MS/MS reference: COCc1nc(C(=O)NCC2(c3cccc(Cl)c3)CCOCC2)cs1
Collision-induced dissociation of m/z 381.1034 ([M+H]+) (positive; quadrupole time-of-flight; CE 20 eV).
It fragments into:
strong (>30%): 381.104 [C18H22ClN2O3S+] 155.028 [C6H7N2OS+]
medium (5-30%): 195.058 [C11H12ClO+] 173.038 156.012 [C6H6NO2S+] 141.012 [C5H5N2OS+] 185.039 320.052 [C16H15ClNO2S+]
